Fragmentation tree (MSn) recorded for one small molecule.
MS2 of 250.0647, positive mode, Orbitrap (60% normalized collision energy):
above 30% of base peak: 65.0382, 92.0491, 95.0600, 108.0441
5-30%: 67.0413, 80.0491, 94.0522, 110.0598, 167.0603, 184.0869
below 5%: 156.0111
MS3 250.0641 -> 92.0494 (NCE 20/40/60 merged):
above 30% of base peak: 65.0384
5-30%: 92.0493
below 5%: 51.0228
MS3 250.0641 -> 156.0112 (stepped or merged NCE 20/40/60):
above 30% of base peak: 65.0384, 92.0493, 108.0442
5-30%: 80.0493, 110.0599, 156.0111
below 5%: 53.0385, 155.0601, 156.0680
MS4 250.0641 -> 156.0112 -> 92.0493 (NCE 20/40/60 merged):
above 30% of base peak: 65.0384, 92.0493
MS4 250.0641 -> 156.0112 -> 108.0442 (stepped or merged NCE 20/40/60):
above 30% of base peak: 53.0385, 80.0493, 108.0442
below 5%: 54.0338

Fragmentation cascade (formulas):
C11H12N3O2S+ -(C5H6N2O2S)-> C6H6N+
C11H12N3O2S+ -(C5H6N2)-> C6H6NO2S+ -(O2S)-> C6H6N+
C11H12N3O2S+ -(C5H6N2)-> C6H6NO2S+ -(OS)-> C6H6NO+
Adduct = [M+H]+
Formula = C11H11N3O2S
Class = Benzenesulfonamides
Name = sulfapyridine
Smiles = Nc1ccc(S(=O)(=O)Nc2ccccn2)cc1
